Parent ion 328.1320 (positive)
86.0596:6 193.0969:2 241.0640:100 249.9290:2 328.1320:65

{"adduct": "[M+H]+", "neutral_mass": "327.1253", "formula": "C14H21N3O4S", "fragments": "241.0640 C10H13N2O3S+; 86.0596 C4H8NO+", "smiles": "CCN1CCCn2cc(S(=O)(=O)N3CCOCC3)cc2C1=O", "name": "2-ETHYL-8-(MORPHOLINE-4-SULFONYL)-1H,2H,3H,4H,5H-PYRROLO[1,2-A][1,4]DIAZEPIN-1-ONE", "instrument": "Orbitrap ID-X", "collision_energy": "20% (normalized)"}
